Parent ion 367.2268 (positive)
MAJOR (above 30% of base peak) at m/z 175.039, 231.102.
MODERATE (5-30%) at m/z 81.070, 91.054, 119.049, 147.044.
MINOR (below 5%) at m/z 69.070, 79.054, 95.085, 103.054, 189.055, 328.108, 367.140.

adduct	[M+H]+
formula	C24H30O3
precursor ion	C24H31O3+
diagnostic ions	91.054 = benzyl/tropylium
rdbe	10
smiles	CC(C)=CCCC(C)=CCOc1ccc2ccc(=O)oc2c1CC=C(C)C
name	O-geranylosthenol
reported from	Casimiroa greggii
instrument	Orbitrap ID-X
collision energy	stepped or merged NCE 15/20/60
